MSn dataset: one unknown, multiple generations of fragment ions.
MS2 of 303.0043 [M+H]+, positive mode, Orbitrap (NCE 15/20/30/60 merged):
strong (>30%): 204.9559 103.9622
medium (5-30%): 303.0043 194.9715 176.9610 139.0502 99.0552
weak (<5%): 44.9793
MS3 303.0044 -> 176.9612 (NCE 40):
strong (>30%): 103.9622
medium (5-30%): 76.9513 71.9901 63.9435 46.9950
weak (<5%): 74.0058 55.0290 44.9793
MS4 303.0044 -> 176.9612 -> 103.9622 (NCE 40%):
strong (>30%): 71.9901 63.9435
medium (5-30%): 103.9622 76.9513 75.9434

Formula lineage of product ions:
C9H11N4O2S3+ -(C5H6N2O2)-> C4H5N2S3+
Q: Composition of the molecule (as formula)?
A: C9H10N4O2S3
Q: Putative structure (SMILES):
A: CSc1nsc(SCC(=O)Nc2cc(C)on2)n1
